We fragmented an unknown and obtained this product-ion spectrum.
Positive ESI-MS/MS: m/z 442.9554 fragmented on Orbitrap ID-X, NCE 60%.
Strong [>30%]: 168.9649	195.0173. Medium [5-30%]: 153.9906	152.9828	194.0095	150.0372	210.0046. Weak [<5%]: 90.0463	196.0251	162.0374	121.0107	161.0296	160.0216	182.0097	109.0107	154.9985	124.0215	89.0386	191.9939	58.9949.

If [M+H]+ is correct, the neutral compound is 442.9554 - 1.0073 = 441.9481 Da.
Elemental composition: C16H15BrN2O2S3, +0.5 ppm, RDBE 10.
Diagnostic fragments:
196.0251 C9H10NS2+, loss of C7H6BrNO2S
195.0173 C9H9NS2+, loss of C7H7BrNO2S
194.0095 C9H8NS2+, loss of C7H8BrNO2S
168.9649 C7H6Br+, loss of C9H10N2O2S3
90.0463 C7H6+, loss of C9H10BrN2O2S3
ID: Cc1nc(-c2cc(S(=O)(=O)NCc3ccc(Br)cc3)c(C)s2)cs1  FORMULA: C16H15BrN2O2S3
